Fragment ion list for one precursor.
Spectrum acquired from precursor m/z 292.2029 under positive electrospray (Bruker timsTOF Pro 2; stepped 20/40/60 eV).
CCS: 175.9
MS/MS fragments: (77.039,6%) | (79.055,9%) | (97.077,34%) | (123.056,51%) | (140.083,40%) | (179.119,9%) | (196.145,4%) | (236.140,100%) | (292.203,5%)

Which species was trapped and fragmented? [M+H]+. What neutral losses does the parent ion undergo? C4H8 (butene) to 236.140. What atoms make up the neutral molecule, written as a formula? C16H25N3O2. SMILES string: Cc1nn(C(C)(C)C)c(C)c1C(=O)NC1C=CC(CO)C1.
